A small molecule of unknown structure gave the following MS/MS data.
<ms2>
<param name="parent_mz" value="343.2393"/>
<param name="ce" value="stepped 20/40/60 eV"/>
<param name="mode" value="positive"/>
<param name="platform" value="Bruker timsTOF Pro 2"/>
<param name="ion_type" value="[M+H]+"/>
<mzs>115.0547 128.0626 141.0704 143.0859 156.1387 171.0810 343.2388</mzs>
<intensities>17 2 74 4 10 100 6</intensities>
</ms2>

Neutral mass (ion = [M+H]+): 343.2393 - 1.0073 = 342.2320 Da.
Of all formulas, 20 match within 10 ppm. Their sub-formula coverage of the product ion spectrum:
C12H32FN6O2P +3.5 ppm, 13%
C21H30N2O2 +3.8 ppm, 100%
C11H28F2N8O2 +5.0 ppm, 53%
C16H31ClN6 +6.3 ppm, 48%
C26H30 -8.0 ppm, 47%
The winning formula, C21H30N2O2, shows a +3.8 ppm deviation and RDBE 8.
Breaking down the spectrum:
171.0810 C12H11O+, loss of C9H20N2O
156.1387 C9H18NO+, loss of C12H13NO
143.0859 C11H11+, loss of C10H20N2O2
141.0704 C11H9+, loss of C10H22N2O2
115.0547 C9H7+, loss of C12H24N2O2
Portions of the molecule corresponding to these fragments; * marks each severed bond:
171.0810 *Cc1c(OC)ccc2ccccc12
156.1387 *CC1CCN(CC(C)O)CC1
143.0859 *Cc1c(*)ccc2ccccc12
141.0704 *Cc1c(*)ccc2ccccc12
Record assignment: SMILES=COc1ccc2ccccc2c1CNCC1CCN(CC(C)O)CC1; formula=C21H30N2O2
